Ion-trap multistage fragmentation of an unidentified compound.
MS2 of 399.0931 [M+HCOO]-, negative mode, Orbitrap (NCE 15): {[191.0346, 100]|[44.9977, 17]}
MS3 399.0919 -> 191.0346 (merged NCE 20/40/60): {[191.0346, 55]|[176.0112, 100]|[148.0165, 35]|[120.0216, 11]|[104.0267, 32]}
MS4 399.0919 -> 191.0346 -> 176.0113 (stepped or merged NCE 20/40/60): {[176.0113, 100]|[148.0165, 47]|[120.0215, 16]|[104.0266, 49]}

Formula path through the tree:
C17H19O11- -(C7H12O7)-> C10H7O4- -(CH3)-> C9H4O4-
Formula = C16H18O9
Smiles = COc1cc2ccc(=O)oc2cc1OC1OC(CO)C(O)C(O)C1O
Name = Scopolin
